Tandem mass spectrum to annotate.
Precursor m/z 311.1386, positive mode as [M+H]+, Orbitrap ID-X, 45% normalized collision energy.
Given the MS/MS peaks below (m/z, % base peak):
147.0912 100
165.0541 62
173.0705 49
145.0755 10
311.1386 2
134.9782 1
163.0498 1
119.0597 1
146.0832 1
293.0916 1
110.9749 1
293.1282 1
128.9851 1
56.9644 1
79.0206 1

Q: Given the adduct [M+H]+, what is the neutral mass? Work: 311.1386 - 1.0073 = 310.1313 Da.
20 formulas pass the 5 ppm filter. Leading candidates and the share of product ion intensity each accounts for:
C8H16F2N8O3 -0.1 ppm, 96%
C16H20F2N2S -0.7 ppm, 76%
C18H18N2O3 -1.4 ppm, 97%
C13H19ClN6O +1.4 ppm, 70%
C11H18N8OS -3.6 ppm, 71%
Tied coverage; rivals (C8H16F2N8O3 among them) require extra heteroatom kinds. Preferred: C18H18N2O3, -1.4 ppm, RDBE 11.
How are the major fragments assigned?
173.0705 C10H9N2O+, loss of C8H10O2
165.0541 C9H9O3+, loss of C9H10N2
147.0912 C9H11N2+, loss of C9H8O3
145.0755 C9H9N2+, loss of C9H10O3
Bond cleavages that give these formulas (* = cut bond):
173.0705 *C(=O)Cc1nc2ccccc2n1C
165.0541 *C(=O)c1cc(CC)c(O)cc1O
147.0912 *Cc1nc2ccccc2n1C
145.0755 *Cc1nc2ccccc2n1C
Compound: CCc1cc(C(=O)Cc2nc3ccccc3n2C)c(O)cc1O; Formula: C18H18N2O3
